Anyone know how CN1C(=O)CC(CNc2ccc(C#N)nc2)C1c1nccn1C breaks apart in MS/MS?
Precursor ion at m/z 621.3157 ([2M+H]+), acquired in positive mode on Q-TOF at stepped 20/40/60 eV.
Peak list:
MZ|norm. int.|ion
83.0621|0.053|C4H7N2+
98.0612|0.062|C5H8NO+
149.0713|0.060|C8H9N2O+
180.1144|0.085|C9H14N3O+
280.1214|0.131|C15H14N5O+
311.1611|1.000|C16H19N6O+
